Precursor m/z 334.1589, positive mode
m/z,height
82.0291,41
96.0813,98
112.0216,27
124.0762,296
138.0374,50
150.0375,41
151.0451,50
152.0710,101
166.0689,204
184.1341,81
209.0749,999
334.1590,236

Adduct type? [M+H]+. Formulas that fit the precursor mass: C17H23N3O2S (+1.6 ppm), C17H20FN3O3 (+8.3 ppm), C14H27N3O2S2 (-8.5 ppm); 45 CHNOPSFCl formulas within 10 ppm. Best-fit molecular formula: C17H23N3O2S. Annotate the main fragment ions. 209.0749 C10H13N2OS+, 166.0689 C9H12NS+, 152.0710 C8H10NO2+, 124.0762 C7H10NO+, 96.0813 C6H10N+. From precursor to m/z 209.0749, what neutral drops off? C7H11NO. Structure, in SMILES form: Cc1cnc(C2CCN(C(=O)c3oc(C(C)C)nc3C)CC2)s1. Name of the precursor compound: 4-(5-methyl-1,3-thiazol-2-yl)-1-[4-methyl-2-(propan-2-yl)-1,3-oxazole-5-carbonyl]piperidine. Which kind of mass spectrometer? Bruker timsTOF Pro 2. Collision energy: stepped 20/40/60 eV. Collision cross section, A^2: 181.5.
